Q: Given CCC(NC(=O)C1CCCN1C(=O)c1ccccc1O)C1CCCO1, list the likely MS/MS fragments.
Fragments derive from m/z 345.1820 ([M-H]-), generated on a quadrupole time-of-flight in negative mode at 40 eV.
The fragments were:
113.0725 : 53 C5H9N2O-; 114.0566 : 100 C5H8NO2-; 118.0302 : 5 C7H4NO-; 121.0297 : 8 C7H5O2-; 190.0868 : 32 C11H12NO2-; 197.1292 : 5 C10H17N2O2-; 225.1606 : 91 C12H21N2O2-; 248.1288 : 10
